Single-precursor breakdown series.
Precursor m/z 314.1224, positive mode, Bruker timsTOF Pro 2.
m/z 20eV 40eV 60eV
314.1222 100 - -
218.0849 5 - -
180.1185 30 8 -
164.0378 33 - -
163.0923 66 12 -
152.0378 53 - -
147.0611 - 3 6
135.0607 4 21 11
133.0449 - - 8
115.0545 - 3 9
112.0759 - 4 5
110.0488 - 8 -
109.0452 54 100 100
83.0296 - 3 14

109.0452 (C7H6F+) becomes the base peak at high energy, while 314.1222 (C15H21FNO3S+) holds that role at low energy.
Which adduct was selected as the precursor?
[M+H]+
What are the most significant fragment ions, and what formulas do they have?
180.1185 C11H15FN+; 164.0378 C5H10NO3S+; 163.0923 C11H12F+; 152.0378 C4H10NO3S+; 135.0607 C9H8F+; 109.0452 C7H6F+
Q: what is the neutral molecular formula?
C15H20FNO3S
SMILES:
CCS(=O)(=O)CC(=O)N1CCCC1Cc1ccc(F)cc1
